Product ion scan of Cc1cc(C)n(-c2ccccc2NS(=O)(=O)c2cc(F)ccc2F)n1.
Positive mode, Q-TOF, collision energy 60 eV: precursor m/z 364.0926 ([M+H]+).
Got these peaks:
intense [30-100%] | 131.061	145.077	172.088
moderate [5-30%] | 104.050	119.061	132.068	133.077	147.092	159.092	169.077	171.090	186.103
faint [0-5%] | 92.050	118.066	156.068	157.069
Ion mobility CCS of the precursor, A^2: 173.8
